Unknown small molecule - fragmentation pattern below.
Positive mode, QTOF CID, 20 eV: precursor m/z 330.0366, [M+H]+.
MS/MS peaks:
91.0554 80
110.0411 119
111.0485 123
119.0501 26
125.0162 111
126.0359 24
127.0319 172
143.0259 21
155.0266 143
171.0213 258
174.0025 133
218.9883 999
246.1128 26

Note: [M+H]+ assumed; M = 330.0366 - 1.0073 = 329.0293 Da.
Mass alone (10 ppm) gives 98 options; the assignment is C14H13ClFNO3S, error +1.4 ppm, RDBE 8.
Explained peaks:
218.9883 C8H8ClO3S+, loss of C6H6FN
174.0025 C6H5FNO2S+, loss of C8H9ClO
110.0411 C6H5FN+, loss of C8H9ClO3S
Parts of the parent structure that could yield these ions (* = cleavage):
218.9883 *S(=O)(=O)c1cc(Cl)c(C)cc1OC
174.0025 *S(=O)(=O)Nc1ccccc1F
110.0411 *Nc1ccccc1F
Structure: COc1cc(C)c(Cl)cc1S(=O)(=O)Nc1ccccc1F (C14H13ClFNO3S).
